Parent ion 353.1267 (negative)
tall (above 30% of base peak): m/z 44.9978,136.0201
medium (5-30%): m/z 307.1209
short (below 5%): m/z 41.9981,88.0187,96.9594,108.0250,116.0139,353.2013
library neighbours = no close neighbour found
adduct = [M+HCOO]-
formula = C14H17FN4O3
fragments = 307.1209 C14H16FN4O3-; 136.0201 C7H3FNO-; 108.0250 C6H3FN-
smiles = NCC1CN(C(=O)NCc2noc3ccc(F)cc23)CCO1
instrument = Orbitrap ID-X
collision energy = NCE 15/20/60 merged
